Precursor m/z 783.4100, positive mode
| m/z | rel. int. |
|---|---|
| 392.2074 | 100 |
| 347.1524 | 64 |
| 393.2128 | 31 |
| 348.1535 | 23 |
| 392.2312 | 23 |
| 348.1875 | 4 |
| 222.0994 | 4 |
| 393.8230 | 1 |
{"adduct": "[2M+H]+", "neutral_mass": "391.2008", "formula": "C22H25N5O2", "fragments": "392.2074 C22H26N5O2+", "smiles": "CN(C)CCN1CC(C(=O)Nc2cccc(-c3nc4ccccc4[nH]3)c2)CC1=O", "instrument": "Bruker timsTOF Pro 2", "collision_energy": "60 eV", "ccs": "277.7"}
